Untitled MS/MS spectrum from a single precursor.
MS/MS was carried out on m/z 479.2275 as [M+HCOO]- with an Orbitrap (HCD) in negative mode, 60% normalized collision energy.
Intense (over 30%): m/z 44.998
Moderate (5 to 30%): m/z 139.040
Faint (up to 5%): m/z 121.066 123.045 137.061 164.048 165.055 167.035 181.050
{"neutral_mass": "434.2305", "precursor_ion": "C25H35O9-", "fragments": "139.040 C7H7O3-; 121.066 C8H9O-", "formula": "C24H34O7", "rdbe": "8", "class": "Fatty alcohols", "np_class": "Polyketides; Linear polyketides", "groups": "alcohol; methoxy; epoxide", "smiles": "Cc1c(C(C)(O)C(O)C(C)=CC(C)=CC2(C)OC(C)C3(C)OC23)oc(=O)c(C)c1OC", "name": "Verrucosidinol", "reported_from": "Penicillium aurantiogriseum"}
